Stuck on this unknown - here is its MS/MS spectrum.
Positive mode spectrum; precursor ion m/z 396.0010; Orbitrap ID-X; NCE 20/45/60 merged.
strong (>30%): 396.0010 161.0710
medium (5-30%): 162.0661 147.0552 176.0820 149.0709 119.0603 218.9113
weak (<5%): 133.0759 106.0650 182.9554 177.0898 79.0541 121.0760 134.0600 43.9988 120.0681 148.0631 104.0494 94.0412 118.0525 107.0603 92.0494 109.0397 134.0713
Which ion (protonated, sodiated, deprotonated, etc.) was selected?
[M+H]+
What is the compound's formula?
C15H14BrN3O3S
Candidate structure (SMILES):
Cn1nccc1-c1ccc(CNS(=O)(=O)c2ccccc2Br)o1
